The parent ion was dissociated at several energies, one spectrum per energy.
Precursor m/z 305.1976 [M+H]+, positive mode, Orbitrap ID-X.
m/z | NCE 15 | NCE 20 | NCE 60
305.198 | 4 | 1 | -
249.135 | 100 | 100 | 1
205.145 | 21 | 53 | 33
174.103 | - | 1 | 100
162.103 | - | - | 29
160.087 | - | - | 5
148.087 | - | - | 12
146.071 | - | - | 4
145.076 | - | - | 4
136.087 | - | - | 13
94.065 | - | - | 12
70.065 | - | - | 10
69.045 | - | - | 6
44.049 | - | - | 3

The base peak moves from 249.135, C12H17N4O2+, at the lowest energy to 174.103, C10H12N3+, at the highest.
{"fragments": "249.135 C12H17N4O2+, 205.145 C11H17N4+, 174.103 C10H12N3+, 162.103 C9H12N3+, 148.087 C8H10N3+, 136.087 C7H10N3+, 94.065 C6H8N+", "formula": "C16H24N4O2", "smiles": "CN(C(=O)OC(C)(C)C)C1CN(c2cc3c(nn2)CCC3)C1"}
